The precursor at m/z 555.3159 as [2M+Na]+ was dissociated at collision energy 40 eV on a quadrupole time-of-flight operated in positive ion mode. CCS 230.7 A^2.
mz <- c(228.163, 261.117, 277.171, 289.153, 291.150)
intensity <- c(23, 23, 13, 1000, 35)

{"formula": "C14H22N2O3", "fragments": "289.153 C14H22N2NaO3+", "smiles": "CNC(=O)C1(COC)CCCN1C(=O)C=C1CCC1"}
